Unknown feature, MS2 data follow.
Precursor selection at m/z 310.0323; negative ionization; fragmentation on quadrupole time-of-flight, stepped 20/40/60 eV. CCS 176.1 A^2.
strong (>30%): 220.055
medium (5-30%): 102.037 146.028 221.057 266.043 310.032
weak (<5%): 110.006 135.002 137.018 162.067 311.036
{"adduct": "[M-H]-", "formula": "C12H13N3O3S2", "smiles": "O=C(Cc1cn2ccsc2n1)NC1(C(=O)O)CCSC1"}
